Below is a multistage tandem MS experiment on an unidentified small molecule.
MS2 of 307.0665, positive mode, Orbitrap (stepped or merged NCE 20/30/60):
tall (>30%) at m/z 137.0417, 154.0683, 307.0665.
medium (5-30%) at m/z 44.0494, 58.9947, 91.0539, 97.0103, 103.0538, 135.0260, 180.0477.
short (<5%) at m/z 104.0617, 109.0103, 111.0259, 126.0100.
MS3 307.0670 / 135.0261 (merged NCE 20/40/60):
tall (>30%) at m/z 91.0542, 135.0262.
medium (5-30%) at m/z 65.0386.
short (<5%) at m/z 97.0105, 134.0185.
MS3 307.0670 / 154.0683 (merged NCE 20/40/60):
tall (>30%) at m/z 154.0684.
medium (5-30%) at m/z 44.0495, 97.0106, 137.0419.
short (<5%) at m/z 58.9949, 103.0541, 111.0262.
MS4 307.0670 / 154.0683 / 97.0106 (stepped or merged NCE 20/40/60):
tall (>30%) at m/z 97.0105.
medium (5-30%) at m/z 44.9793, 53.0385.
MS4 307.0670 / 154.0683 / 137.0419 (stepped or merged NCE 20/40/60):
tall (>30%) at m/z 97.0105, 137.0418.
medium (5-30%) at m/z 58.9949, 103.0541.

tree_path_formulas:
C15H16ClN2OS+, minus C7H9ClN2O gives C8H7S+
C15H16ClN2OS+, minus C7H4ClNO gives C8H12NS+, minus C3H7N gives C5H5S+
C15H16ClN2OS+, minus C7H4ClNO gives C8H12NS+, minus H3N gives C8H9S+
Fragmented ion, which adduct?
[M+H]+
What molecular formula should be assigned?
C15H15ClN2OS
Candidate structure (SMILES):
O=C(Nc1cccc(Cl)c1)N1CCC(c2ccsc2)C1
